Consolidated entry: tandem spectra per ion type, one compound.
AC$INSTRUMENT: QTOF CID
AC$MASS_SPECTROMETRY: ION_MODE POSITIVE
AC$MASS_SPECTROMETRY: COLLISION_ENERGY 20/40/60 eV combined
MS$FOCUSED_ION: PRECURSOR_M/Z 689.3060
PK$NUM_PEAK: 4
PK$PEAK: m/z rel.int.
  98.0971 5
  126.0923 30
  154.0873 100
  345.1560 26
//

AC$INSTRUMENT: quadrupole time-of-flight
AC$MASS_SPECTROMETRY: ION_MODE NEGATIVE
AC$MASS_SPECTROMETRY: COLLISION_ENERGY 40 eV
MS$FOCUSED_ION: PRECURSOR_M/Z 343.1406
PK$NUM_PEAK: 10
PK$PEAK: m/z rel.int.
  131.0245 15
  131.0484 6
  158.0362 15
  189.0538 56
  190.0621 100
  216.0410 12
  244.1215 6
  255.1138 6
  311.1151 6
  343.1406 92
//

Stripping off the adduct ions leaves 344.1494 from 689.3060 as [2M+H]+; 344.1479 from 343.1406 as [M-H]-.
Q: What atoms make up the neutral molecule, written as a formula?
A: C17H20N4O4
Q: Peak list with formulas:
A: from the [M-H]- precursor, 311.1151 C16H15N4O3-, 216.0410 C10H6N3O3-, 190.0621 C9H8N3O2-, 158.0362 C8H4N3O-, 131.0245 C7H3N2O-
Q: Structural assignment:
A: COC(=O)c1n[nH]c2ccc(NC(=O)CN3CCCCCC3=O)cc12
